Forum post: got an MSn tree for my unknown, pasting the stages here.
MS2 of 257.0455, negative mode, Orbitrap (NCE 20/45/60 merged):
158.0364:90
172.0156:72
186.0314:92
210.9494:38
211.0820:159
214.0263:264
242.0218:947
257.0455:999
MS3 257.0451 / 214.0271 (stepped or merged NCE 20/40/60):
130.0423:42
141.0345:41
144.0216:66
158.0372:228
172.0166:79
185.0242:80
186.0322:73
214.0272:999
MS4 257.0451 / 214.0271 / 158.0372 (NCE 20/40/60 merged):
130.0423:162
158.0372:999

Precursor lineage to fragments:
C14H9O5-, minus C2H3O gives C12H6O4-, minus C2O2 gives C10H6O2-
Q: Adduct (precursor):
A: [M-H]-
Q: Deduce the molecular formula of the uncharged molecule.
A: C14H10O5
Q: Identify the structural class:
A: Organoheterocyclic compounds / Benzopyrans
Q: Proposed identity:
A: Gentisin
Q: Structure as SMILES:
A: COc1cc(O)c2c(=O)c3cc(O)ccc3oc2c1
